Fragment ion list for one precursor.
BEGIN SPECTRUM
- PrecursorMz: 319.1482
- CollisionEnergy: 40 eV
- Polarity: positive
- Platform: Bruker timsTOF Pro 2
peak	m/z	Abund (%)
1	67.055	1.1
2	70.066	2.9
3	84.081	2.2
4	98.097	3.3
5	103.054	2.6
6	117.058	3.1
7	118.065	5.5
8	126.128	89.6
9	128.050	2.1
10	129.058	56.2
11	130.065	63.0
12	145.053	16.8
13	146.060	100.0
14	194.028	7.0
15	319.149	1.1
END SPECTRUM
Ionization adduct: [M+H]+
So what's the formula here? C17H22N2O2S
Inferred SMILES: CCCC1CCCN(S(=O)(=O)c2cccc3cnccc23)C1
